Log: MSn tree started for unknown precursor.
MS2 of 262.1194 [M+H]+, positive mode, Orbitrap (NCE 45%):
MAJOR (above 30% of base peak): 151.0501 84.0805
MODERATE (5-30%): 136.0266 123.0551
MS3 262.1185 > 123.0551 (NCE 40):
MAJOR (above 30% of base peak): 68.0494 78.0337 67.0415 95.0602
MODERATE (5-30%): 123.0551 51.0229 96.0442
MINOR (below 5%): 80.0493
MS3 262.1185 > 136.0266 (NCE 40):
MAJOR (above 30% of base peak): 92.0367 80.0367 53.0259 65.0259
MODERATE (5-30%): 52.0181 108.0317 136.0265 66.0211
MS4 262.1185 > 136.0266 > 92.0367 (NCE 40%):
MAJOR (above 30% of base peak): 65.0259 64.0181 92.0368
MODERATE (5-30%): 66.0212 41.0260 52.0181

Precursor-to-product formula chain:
C13H16N3O3+ -(C7H9NO2)-> C6H7N2O+
C13H16N3O3+ -(C7H12NO)-> C6H4N2O2+ -(CO2)-> C5H4N2+
1. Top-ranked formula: C13H15N3O3
2. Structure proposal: COc1ncccc1N1C(=O)N2CCCC2(C)C1=O
